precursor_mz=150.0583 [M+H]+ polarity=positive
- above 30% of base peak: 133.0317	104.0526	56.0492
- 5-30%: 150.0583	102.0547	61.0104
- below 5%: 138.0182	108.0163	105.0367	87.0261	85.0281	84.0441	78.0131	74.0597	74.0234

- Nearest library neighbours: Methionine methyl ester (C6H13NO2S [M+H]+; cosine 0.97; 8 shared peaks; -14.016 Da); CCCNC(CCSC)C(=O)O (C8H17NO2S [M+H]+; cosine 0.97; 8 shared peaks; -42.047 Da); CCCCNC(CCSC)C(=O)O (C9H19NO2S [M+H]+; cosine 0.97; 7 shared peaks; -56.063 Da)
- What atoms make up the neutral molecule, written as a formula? C5H11NO2S
- Compound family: Organic acids and derivatives > Carboxylic acids and derivatives > Amino acids, peptides, and analogues
- Structural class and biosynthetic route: Amino acids and Peptides / Small peptides
- Functional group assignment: carboxylic acid; primary amine; thioether
- Identify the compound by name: methionine
- Resolved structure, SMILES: OC(=O)C(N)CCSC
- Which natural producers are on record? Caenorhabditis elegans, Homo sapiens, Escherichia coli, Saccharomyces cerevisiae and 18 more
- Which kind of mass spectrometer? Orbitrap ID-X
- CE: NCE 15%
